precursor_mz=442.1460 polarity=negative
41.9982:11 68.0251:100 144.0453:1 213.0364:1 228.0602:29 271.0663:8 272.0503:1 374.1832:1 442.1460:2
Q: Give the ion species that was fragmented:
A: [M-H]-
Q: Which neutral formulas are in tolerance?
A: C14H29F3NO9P (+0.2 ppm), C23H21N7OS (+1.0 ppm), C20H19F6N5 (-2.7 ppm), C18H21F4N7S (+3.9 ppm), C14H21N9O8 (+4.4 ppm); 102 CHNOPSFCl formulas within 5 ppm
Q: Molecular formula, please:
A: C23H21N7OS
Q: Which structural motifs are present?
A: amide, benzene ring, pyridine, thiophene, pyrazole
Q: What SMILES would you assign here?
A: Cc1nn(C)c2nc(-c3cccs3)cc(C(=O)NCc3ccccc3Cn3cncn3)c12
Q: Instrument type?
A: Orbitrap ID-X
Q: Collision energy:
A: NCE 30%
